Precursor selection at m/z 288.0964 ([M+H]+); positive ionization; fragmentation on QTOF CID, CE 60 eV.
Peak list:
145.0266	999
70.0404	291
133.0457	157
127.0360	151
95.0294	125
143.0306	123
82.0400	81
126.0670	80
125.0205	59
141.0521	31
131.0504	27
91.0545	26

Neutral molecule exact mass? 287.0882. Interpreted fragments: 145.0266 C7H4F3+, 143.0306 C7H5F2O+, 82.0400 C3H4N3+, 70.0404 C2H4N3+. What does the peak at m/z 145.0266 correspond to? C7H4F3+. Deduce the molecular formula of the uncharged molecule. C12H12F3N3O2. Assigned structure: OC(COc1cccc(C(F)(F)F)c1)Cn1cnnc1.
